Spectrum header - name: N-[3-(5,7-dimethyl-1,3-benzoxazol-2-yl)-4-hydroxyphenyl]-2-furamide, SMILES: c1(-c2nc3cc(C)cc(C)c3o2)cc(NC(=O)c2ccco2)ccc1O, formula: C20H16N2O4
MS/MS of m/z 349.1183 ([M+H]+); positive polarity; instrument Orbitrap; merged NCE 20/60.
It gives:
above 30% of base peak | 95.0124 [C5H3O2+], 349.1182 [C20H17N2O4+]
5-30% | 210.0914 [C14H12NO+], 253.0973 [C15H13N2O2+]
below 5% | 225.1023 [C14H13N2O+], 254.1052 [C15H14N2O2+], 281.0926 [C16H13N2O3+]
